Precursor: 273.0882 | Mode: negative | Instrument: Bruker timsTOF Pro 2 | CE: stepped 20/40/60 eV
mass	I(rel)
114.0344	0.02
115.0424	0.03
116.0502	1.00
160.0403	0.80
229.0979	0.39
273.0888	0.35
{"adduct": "[M-H]-", "neutral_losses": "CO2 (carbon dioxide) to 229.0979", "formula": "C14H14N2O4", "smiles": "O=C(O)C1COCCN1C(=O)c1cccc2cc[nH]c12"}
